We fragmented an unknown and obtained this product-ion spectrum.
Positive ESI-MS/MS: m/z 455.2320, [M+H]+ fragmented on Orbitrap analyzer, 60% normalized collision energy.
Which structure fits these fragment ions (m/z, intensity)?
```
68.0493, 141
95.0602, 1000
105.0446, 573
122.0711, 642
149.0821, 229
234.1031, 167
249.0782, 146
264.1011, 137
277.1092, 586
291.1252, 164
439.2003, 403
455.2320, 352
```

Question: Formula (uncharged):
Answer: C25H26N8O
Question: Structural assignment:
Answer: CCc1cc(C(N)=O)ccc1-n1nc(C(C)C)c2c(-n3cnc(-c4cnn(C)c4)c3)ccnc21
